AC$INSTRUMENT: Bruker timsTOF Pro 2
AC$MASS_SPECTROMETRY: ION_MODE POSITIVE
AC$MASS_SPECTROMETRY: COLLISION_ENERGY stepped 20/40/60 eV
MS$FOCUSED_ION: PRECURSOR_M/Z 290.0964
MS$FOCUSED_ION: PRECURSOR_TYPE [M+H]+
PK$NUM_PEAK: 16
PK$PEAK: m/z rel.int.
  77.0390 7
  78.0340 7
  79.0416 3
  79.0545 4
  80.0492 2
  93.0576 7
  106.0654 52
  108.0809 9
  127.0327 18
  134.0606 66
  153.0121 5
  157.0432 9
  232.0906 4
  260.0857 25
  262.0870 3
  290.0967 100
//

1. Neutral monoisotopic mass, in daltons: 289.0885
2. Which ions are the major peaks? 260.0857 C13H14N3OS+, 134.0606 C8H8NO+, 127.0327 C5H7N2S+, 108.0809 C7H10N+, 106.0654 C7H8N+
3. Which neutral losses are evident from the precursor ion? CH2O (formaldehyde) to 260.0857
4. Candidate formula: C14H15N3O2S
5. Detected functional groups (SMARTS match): amide, pyridine, thiazole
6. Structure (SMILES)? CCc1cnccc1C(=O)Nc1nc2c(s1)COCC2
